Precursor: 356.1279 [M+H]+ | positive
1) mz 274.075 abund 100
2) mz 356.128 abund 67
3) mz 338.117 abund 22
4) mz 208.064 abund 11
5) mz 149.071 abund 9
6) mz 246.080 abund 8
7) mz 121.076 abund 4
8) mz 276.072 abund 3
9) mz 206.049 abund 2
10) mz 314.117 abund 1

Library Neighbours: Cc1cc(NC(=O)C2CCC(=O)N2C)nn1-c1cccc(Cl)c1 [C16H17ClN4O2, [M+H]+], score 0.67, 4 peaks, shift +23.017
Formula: C18H18ClN5O
Precursor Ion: C18H19ClN5O+
Neutral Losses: H2O (water) to 338.117
Smiles: Cc1cc(NC(=O)C2CC2c2cnn(C)c2)nn1-c1cccc(Cl)c1
Instrument: Bruker timsTOF Pro 2
Collision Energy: 20 eV
Ccs: 196.8
